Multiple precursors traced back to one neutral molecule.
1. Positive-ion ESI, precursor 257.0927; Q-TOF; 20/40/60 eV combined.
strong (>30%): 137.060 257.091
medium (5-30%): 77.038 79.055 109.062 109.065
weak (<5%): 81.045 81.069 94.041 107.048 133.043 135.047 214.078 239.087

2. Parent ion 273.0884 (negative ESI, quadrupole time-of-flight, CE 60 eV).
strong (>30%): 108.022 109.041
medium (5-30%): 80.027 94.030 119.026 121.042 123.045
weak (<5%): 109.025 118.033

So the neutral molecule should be 274.0960 from 257.0927 as [M+H-H2O]+, 274.0957 from 273.0884 as [M-H]-.
Anyone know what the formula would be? C14H14N2O4. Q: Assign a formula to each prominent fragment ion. from the [M-H]- precursor, 119.026 C6H3N2O-; 109.041 C5H5N2O-; 108.022 C6H4O2-; 94.030 C5H4NO-; 80.027 C5H4O-. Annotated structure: O(C)c1cccc(OCC(=O)Nc2cccnc2O)c1.
